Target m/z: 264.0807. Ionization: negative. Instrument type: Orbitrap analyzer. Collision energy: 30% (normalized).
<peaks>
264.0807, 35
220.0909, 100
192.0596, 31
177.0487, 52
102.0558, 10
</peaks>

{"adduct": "[M-H]-", "formula": "C12H15N3O2S", "groups": "carboxylic acid; thiophene; pyrimidine", "smiles": "Cc1nc(NC(C)C(=O)O)c2c(C)c(C)sc2n1"}
